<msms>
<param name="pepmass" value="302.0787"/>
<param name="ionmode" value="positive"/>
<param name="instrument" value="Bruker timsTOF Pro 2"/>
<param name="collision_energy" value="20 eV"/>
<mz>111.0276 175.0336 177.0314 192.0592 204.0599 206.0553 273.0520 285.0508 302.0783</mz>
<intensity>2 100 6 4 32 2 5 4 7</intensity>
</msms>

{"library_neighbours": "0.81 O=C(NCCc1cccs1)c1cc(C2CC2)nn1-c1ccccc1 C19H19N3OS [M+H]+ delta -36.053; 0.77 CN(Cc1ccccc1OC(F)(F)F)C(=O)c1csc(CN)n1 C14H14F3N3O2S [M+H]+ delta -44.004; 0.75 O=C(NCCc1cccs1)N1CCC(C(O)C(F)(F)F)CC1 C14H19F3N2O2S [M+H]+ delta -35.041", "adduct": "[M+H]+", "formula": "C15H15N3S2", "neutral_losses": "H3N (ammonia) to 285.0508", "smiles": "c1ccc(-c2nc(CNCCc3cccs3)cs2)nc1", "name": "{[2-(pyridin-2-yl)-1,3-thiazol-4-yl]methyl}[2-(thiophen-2-yl)ethyl]amine"}
